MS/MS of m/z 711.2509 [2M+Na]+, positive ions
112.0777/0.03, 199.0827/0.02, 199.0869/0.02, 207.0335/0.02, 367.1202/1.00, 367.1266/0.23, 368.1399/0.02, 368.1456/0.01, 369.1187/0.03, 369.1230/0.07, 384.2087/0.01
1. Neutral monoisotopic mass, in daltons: 344.1307
2. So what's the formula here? C17H20N4O2S
3. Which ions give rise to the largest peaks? 367.1202 C17H20N4NaO2S+
4. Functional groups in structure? amide; urea; benzene ring; thiazole
5. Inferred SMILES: Cc1nc(C)c(CNC(=O)NCC(=O)N2CCc3ccccc32)s1
6. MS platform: Bruker timsTOF Pro 2
7. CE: 40 eV
8. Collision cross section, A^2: 250.5
